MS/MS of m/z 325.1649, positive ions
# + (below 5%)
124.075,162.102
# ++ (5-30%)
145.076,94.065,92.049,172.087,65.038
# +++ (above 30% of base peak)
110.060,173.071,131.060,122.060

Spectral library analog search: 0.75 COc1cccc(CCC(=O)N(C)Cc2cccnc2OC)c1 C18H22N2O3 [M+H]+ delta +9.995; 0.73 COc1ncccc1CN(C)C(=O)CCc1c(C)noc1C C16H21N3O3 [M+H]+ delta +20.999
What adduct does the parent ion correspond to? [M+H]+
Neutral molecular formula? C18H20N4O2
Main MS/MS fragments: 173.071 C10H9N2O+; 172.087 C10H10N3+; 145.076 C9H9N2+; 131.060 C8H7N2+; 122.060 C7H8NO+; 110.060 C6H8NO+; 94.065 C6H8N+; 92.049 C6H6N+
Putative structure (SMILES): COc1ncccc1CN(C)C(=O)CCc1nc2ccccc2[nH]1
Name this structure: 3-(1H-1,3-BENZODIAZOL-2-YL)-N-[(2-METHOXYPYRIDIN-3-YL)METHYL]-N-METHYLPROPANAMIDE
MS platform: Orbitrap ID-X
Collision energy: NCE 60%
